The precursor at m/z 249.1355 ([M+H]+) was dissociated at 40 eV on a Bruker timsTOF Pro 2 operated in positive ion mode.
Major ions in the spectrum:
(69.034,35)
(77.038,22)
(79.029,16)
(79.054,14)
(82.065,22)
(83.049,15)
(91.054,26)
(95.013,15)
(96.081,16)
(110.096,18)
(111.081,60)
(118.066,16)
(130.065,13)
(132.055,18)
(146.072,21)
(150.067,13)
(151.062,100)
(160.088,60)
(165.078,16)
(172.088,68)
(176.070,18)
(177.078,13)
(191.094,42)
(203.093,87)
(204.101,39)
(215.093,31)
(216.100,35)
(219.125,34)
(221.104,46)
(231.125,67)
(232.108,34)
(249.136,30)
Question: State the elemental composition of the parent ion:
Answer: C12H17N4O2+
Question: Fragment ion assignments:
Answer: 231.125 C12H15N4O+, 221.104 C10H13N4O2+, 203.093 C10H11N4O+, 191.094 C9H11N4O+, 172.088 C10H10N3+, 160.088 C9H10N3+, 151.062 C6H7N4O+, 111.081 C7H11O+
Question: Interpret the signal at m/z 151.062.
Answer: C6H7N4O+
Question: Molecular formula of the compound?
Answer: C12H16N4O2
Question: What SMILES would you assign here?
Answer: NC(=O)c1ccc(N2CCCC3OCCC32)nn1
Question: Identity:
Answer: 6-[(3aR,7aR)-octahydrofuro[3,2-b]pyridin-4-yl]pyridazine-3-carboxamide
